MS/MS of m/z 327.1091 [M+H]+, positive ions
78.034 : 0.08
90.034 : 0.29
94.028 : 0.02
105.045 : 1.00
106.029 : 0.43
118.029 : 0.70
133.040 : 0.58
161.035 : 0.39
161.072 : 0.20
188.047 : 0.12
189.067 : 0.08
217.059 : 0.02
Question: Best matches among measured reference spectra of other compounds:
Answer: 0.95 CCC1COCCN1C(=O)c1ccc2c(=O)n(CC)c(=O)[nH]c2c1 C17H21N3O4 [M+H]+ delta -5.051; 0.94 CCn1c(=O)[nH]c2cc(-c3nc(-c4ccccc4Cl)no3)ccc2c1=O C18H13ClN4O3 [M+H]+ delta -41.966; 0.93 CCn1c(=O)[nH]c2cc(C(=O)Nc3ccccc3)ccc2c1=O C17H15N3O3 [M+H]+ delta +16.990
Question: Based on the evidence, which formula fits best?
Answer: C16H14N4O4
Question: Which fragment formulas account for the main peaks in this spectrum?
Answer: 189.067 C10H9N2O2+; 188.047 C9H6N3O2+; 161.072 C9H9N2O+; 161.035 C8H5N2O2+; 133.040 C7H5N2O+; 106.029 C6H4NO+; 105.045 C6H5N2+; 78.034 C5H4N+
Question: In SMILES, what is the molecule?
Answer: CCn1c(=O)[nH]c2cc(C(=O)Nc3cccnc3O)ccc2c1=O
Question: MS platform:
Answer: Bruker timsTOF Pro 2
Question: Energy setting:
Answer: 60 eV
Question: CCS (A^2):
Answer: 182.1
